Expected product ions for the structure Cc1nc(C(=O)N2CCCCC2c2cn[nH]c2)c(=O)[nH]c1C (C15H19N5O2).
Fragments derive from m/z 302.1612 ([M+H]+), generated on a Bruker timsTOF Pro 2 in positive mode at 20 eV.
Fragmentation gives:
302.162[999] [C15H20N5O2+]
152.119[500] [C8H14N3+]
135.092[408] [C8H11N2+]
151.051[396] [C7H7N2O2+]
168.077[230] [C7H10N3O2+]
284.151[87] [C15H18N5O+]
123.056[73] [C6H7N2O+]
169.072[31]
234.125[27] [C12H16N3O2+]
256.120[26] [C13H14N5O+]
180.077[21] [C8H10N3O2+]
